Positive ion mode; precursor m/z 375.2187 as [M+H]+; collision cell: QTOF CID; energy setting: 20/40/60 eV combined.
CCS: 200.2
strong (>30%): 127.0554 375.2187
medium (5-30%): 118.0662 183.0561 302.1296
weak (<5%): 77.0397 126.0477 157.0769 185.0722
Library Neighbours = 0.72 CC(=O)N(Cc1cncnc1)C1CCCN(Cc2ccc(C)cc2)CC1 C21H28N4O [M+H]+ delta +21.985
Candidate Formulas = C23H26N4O (+2.0 ppm), C12H28F2N6O5 (+6.7 ppm), C23H31FOS (+9.2 ppm); 50 CHNOPSFCl formulas within 10 ppm
Formula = C23H26N4O
Fragments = 302.1296 C19H16N3O+; 127.0554 C10H7+; 118.0662 C8H8N+
Groups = amide; tertiary amine; benzene ring
Smiles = CC(C)N(C)Cc1ccccc1CNC(=O)c1cnnc(-c2ccccc2)c1
Name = N-[(2-{[methyl(propan-2-yl)amino]methyl}phenyl)methyl]-6-phenylpyridazine-4-carboxamide
